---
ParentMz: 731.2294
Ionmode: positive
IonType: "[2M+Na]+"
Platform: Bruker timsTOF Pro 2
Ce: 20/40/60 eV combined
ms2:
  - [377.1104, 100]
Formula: C17H17F3N2O3
